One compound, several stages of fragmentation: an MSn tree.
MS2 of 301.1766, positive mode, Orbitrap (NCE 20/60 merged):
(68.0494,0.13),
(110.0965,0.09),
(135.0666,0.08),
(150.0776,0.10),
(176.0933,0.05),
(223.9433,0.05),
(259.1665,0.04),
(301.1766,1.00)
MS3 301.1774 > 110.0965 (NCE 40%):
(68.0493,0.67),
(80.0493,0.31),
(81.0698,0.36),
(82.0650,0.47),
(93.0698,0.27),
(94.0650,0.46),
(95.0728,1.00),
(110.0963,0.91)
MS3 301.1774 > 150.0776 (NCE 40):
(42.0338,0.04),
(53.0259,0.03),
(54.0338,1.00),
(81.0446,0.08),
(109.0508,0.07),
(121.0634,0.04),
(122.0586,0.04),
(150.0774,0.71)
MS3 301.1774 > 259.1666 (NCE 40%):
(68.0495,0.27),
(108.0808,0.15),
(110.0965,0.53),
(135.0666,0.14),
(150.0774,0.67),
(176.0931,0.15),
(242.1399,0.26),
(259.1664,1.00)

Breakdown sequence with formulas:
C15H21N6O+ -(C8H9N5O)-> C7H12N+
C15H21N6O+ -(C9H13NO)-> C6H8N5+
C15H21N6O+ -(C2H2O)-> C13H19N6+
Q: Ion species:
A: [M+H]+
Q: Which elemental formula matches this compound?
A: C15H20N6O
Q: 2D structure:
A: C1C2CC(C)N(c3ccc4nnc(C)n4n3)C2CN1C(C)=O
Q: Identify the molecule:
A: 1-(2-methyl-1-{3-methyl-[1,2,4]triazolo[4,3-b]pyridazin-6-yl}-octahydropyrrolo[2,3-c]pyrrol-5-yl)ethan-1-one
